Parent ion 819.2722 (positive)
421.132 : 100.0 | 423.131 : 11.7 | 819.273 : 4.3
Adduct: [2M+Na]+
Neutral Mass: 398.1413
Formula: C20H22N4O3S
Instrument: Bruker timsTOF Pro 2
Collision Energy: 20 eV
Ccs: 282.1
